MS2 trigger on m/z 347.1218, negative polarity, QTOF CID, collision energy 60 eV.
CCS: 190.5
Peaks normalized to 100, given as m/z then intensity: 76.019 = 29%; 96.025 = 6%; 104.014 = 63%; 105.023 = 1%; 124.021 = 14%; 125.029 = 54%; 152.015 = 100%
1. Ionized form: [M-H]-
2. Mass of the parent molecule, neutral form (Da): 348.1285
3. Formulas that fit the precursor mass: C18H18F2N2O3 (+1.5 ppm), C11H26FN2O5PS (+1.9 ppm), C15H22ClF5O (+3.3 ppm), C13H18F6N2O2 (+5.3 ppm); 84 CHNOPSFCl formulas within 10 ppm
4. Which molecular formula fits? C18H18F2N2O3
5. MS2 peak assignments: 152.015 C7H3FNO2-, 125.029 C6H4FNO-, 124.021 C6H3FNO-, 104.014 C6H2NO-, 96.025 C5H3FN-
6. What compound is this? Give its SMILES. CC(=O)NC(C)C(=O)Nc1ccc(OCc2cccc(F)c2)c(F)c1
